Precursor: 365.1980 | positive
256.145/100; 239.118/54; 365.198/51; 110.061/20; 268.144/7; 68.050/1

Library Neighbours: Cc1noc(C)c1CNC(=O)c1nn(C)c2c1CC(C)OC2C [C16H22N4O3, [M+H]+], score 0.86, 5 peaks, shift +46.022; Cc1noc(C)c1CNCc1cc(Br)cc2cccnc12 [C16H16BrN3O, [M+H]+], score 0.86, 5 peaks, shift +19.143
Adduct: [M+H]+
Formula: C21H24N4O2
Groups: amide, benzene ring, imidazole
Smiles: Cc1noc(C)c1CNC(=O)c1nc(-c2ccccc2)n2c1CCCCC2
Instrument: Bruker timsTOF Pro 2
Collision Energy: 20 eV
Ccs: 196.3
